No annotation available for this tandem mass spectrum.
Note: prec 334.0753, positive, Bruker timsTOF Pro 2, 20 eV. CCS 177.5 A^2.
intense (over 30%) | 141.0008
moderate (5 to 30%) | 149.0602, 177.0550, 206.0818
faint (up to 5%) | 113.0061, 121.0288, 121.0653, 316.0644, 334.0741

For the [M+H]+ case the neutral comes to 334.0753 - 1.0073 = 333.0680 Da.
77 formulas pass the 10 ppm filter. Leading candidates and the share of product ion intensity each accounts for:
C9H15N7O3S2 +0.7 ppm, 100%
C11H10F3N5O4 -1.4 ppm, 100%
C16H15NO5S +2.8 ppm, 100%
Coverage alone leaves C16H15NO5S and C9H15N7O3S2 tied. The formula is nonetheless C16H15NO5S (+2.8 ppm, RDBE 10).
Interpreting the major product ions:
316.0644 C16H14NO4S+, loss of water (H2O)
206.0818 C11H12NO3+, loss of C5H4O2S
177.0550 C10H9O3+, loss of C6H7NO2S
149.0602 C9H9O2+, loss of C7H7NO3S
141.0008 C6H5O2S+, loss of C10H11NO3
The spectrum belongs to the C16H15NO5S compound CC1Oc2ccccc2OC1C(=O)NCc1ccc(C(=O)O)s1.
